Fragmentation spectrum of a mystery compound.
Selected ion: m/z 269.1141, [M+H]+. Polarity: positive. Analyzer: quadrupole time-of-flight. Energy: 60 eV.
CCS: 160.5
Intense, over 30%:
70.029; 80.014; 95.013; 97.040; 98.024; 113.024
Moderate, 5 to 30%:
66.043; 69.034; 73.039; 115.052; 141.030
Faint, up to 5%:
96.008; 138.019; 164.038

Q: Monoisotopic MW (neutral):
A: 268.1059
Q: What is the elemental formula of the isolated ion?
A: C12H17N2O5+
Q: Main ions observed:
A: 141.030 C5H5N2O3+, 113.024 C5H5O3+, 98.024 C4H4NO2+, 97.040 C4H5N2O+, 95.013 C5H3O2+, 80.014 C4H2NO+, 70.029 C3H4NO+, 69.034 C4H5O+
Q: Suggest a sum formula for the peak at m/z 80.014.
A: C4H2NO+
Q: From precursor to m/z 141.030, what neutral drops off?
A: C7H12O2
Q: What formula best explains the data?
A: C12H16N2O5
Q: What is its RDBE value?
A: 6
Q: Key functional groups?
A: carboxylic acid; amide; imide
Q: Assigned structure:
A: CC(C)N1C(=O)CC(NC(=O)C2(C(=O)O)CC2)C1=O
